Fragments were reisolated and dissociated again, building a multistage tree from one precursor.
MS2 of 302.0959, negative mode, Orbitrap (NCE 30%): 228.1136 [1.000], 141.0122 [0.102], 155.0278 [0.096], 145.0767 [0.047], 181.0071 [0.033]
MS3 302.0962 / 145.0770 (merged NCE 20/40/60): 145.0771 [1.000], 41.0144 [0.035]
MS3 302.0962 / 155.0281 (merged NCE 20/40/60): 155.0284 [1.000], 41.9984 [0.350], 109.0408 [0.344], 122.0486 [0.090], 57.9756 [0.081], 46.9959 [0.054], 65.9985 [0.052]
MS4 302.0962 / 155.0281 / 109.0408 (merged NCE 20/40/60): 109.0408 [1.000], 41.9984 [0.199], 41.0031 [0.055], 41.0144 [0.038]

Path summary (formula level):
C15H16N3O2S-, minus C9H9NO gives C6H7N2OS-, minus CH2S gives C5H5N2O-
{"adduct": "[M-H]-", "formula": "C15H17N3O2S", "smiles": "Cc1ccc(C)c(NC(=O)CSc2nc(=O)cc(C)[nH]2)c1"}
